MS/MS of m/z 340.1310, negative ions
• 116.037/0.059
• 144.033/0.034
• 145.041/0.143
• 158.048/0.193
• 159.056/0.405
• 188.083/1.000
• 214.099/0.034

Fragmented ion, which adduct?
[M-H]-
What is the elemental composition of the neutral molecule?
C18H19N3O4
MS2 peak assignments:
188.083 C10H10N3O-; 159.056 C9H7N2O-; 158.048 C9H6N2O-
Unsaturation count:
11
What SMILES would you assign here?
Cc1cc(C(C)N(C)Cc2nc3ccccc3c(=O)[nH]2)oc1C(=O)O
Name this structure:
3-methyl-5-(1-{methyl[(4-oxo-3,4-dihydroquinazolin-2-yl)methyl]amino}ethyl)furan-2-carboxylic acid
Instrument:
Bruker timsTOF Pro 2
Which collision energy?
40 eV
CCS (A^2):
180.8
